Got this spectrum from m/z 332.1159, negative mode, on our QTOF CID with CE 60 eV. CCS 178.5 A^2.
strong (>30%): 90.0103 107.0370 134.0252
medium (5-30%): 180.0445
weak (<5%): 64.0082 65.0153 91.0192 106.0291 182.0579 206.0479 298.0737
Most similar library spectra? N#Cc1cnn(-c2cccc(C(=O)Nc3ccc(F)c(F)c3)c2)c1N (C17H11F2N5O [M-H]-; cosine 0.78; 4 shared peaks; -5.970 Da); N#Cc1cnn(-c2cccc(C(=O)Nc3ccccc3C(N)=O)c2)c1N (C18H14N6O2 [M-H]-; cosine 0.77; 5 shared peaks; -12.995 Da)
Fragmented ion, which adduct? [M-H]-
Formulas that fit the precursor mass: C18H15N5O2 (+1.8 ppm), C11H20FN7S2 (+7.8 ppm), C18H20FNO2S (+9.9 ppm); 57 CHNOPSFCl formulas within 10 ppm
Molecular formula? C18H15N5O2
Precursor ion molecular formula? C18H14N5O2-
Main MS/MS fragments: 180.0445 C12H6NO-; 134.0252 C7H4NO2-; 107.0370 C4H3N4-; 106.0291 C6H4NO-; 90.0103 C4N3-; 65.0153 C3HN2-; 64.0082 C3N2-
Proposed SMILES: COc1ccccc1NC(=O)c1cccc(-n2ncc(C#N)c2N)c1
